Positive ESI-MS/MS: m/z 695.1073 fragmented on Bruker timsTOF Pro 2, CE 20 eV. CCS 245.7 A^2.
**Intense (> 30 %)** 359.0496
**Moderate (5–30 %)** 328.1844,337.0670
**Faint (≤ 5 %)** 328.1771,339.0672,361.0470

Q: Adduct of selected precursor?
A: [2M+Na]+
Q: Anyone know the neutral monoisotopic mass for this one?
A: 336.0602
Q: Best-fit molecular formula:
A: C15H16N2O3S2
Q: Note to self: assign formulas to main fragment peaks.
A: 359.0496 C15H16N2NaO3S2+
